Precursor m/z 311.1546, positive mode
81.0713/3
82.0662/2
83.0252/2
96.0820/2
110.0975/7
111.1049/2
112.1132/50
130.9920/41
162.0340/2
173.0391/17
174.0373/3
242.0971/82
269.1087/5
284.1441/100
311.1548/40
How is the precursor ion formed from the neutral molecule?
[M+H]+
Formulas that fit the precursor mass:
C11H23FN4O3S (-0.5 ppm), C14H19F5N2 (+1.6 ppm), C14H22N4O2S (+3.1 ppm); 29 CHNOPSFCl formulas within 10 ppm
Elemental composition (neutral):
C14H22N4O2S
Candidate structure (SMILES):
c1nn(C(C)C)cc1S(=O)(=O)N(C)C1(C#N)CCCCC1
Instrument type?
Bruker timsTOF Pro 2
Which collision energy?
20/40/60 eV combined
Collision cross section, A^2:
172.8
